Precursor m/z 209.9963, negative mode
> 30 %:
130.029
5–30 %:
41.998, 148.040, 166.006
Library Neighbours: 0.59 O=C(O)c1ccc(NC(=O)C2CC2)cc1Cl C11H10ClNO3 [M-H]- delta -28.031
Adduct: [M-H]-
Candidate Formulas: C9H6ClNO3 (-0.2 ppm), C7H8ClF2NS (+0.8 ppm), C7H2FN3O4 (+3.0 ppm), C5H4F3N3OS (+4.1 ppm), C10HF4N (-4.4 ppm); 8 CHNOPSFCl formulas within 5 ppm
Formula: C9H6ClNO3
Fragments: 166.006 C8H5ClNO-, 130.029 C8H4NO-, 41.998 CNO-
Neutral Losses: CO2 (carbon dioxide) to 166.006
Diagnostic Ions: 41.998 = cyanate
Smiles: c1(C(=O)O)cc2c(cc1Cl)NC(=O)C2
Name: 6-Chloro-2-oxoindoline-5-carboxylic acid
Instrument: Orbitrap ID-X
Collision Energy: 60% (normalized)
